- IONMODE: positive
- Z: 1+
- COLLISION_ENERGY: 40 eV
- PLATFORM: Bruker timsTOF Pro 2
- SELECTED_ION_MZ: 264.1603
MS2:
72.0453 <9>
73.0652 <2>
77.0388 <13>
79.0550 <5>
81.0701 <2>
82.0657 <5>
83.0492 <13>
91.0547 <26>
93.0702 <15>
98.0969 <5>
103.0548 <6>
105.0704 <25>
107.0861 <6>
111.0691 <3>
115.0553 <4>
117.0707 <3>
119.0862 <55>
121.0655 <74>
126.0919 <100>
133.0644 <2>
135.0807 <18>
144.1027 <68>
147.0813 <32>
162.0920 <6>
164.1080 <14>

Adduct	[M+H]+
Neutral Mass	263.1521
Precursor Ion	C15H22NO3+
Fragments	144.1027 C7H14NO2+, 126.0919 C7H12NO+, 121.0655 C8H9O+
Diagnostic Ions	91.0547 = benzyl/tropylium; 77.0388 = phenyl
Formula	C15H21NO3
Rdbe	6
Groups	amide, alcohol, benzene ring
Smiles	Cc1ccc2c(c1)CN(C(=O)C(O)C(C)C)CCO2
